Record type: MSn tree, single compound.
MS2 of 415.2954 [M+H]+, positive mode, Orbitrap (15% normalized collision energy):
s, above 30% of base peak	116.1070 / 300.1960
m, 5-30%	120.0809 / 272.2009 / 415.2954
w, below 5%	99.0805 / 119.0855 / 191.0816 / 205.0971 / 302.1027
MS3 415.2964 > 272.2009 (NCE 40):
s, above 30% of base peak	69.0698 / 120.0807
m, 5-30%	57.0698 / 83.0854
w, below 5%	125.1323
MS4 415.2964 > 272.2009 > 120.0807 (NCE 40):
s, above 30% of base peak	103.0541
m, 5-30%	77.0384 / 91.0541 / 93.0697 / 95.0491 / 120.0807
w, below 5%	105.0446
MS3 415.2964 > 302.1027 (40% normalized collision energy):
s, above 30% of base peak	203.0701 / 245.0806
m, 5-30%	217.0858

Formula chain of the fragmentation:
C25H39N2O3+ -(C7H13NO2)-> C18H26NO+ -(C10H16O)-> C8H10N+
1. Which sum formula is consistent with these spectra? C25H38N2O3
2. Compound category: Organic acids and derivatives > Carboxylic acids and derivatives
3. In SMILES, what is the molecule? CC(C)C1CCC(C(=O)NC(Cc2ccccc2)C(=O)NCC2CCOCC2)CC1
4. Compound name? trans-N-[(2R)-1-(oxan-4-ylmethylamino)-1-oxo-3-phenylpropan-2-yl]-4-propan-2-ylcyclohexane-1-carboxamide
